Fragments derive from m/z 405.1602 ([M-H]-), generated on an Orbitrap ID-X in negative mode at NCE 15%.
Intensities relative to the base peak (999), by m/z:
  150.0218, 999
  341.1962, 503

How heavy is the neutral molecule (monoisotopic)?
406.1675
Suggest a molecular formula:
C19H26N4O4S
Annotated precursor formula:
C19H25N4O4S-
Does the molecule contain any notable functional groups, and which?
amide, sulfonamide, benzene ring, morpholine, pyrazole
Enter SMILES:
CCCc1cc(C(=O)Nc2ccc(CS(=O)(=O)N3CCOCC3)cc2)n(C)n1
